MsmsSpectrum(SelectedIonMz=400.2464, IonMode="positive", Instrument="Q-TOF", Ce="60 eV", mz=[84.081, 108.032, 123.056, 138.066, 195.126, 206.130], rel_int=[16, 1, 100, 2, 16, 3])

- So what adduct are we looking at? [M+H]+
- What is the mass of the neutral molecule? 399.2383
- State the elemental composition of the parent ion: C20H30N7O2+
- What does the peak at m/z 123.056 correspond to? C6H7N2O+
- If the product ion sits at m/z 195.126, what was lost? C11H15N3O
- MolecularFormula: C20H29N7O2
- Identify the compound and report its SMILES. CCc1cc(C(=O)N2CCCC(n3ncc(N4CCN(C)CC4)cc3=O)C2)[nH]n1
